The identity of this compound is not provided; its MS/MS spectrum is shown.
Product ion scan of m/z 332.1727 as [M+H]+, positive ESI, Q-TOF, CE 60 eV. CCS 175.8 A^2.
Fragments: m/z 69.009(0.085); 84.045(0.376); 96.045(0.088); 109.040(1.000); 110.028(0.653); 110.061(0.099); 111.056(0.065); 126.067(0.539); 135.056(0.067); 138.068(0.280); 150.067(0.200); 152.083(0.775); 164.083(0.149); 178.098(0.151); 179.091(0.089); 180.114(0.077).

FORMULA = C16H21N5O3
SMILES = CCOc1cc(C)nc(N2CCN(C(=O)c3cc(C)on3)CC2)n1
